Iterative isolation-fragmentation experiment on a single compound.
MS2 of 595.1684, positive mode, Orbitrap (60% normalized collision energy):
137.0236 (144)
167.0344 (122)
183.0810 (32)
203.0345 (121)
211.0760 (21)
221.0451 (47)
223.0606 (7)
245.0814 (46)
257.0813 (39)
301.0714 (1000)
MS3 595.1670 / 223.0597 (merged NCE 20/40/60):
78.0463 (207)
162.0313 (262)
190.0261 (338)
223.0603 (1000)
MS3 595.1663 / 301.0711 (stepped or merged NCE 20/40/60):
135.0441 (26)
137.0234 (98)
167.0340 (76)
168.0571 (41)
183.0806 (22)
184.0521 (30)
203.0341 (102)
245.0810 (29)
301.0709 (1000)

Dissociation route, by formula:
C27H31O15+, minus C16H20O10 gives C11H11O5+
C27H31O15+, minus C11H18O9 gives C16H13O6+
Adduct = [M+H]+
Formula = C27H30O15
Class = Coumarins and derivatives / Coumarin glycosides
Smiles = COc1cc(OC2OC(COC3OCC(O)(CO)C3O)C(O)C(O)C2O)c2c(-c3ccc(O)c(O)c3)cc(=O)oc2c1
Main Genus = Hintonia
